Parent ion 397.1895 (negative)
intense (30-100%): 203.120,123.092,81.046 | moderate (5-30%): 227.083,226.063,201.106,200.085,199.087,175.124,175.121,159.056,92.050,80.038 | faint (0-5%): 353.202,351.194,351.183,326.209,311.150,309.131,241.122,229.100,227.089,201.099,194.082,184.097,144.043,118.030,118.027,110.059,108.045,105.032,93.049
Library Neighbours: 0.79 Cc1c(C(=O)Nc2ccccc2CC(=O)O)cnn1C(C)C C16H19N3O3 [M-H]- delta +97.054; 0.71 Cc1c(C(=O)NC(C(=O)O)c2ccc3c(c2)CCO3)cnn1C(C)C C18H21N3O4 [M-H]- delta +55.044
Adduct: [M-H]-
Formula: C21H26N4O4
Smiles: Cc1nn(C(C)C)cc1C(=O)Nc1cccc(C(=O)N2CCCCC2C(=O)O)c1
Instrument: Bruker timsTOF Pro 2
Collision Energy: 60 eV
Ccs: 199.4
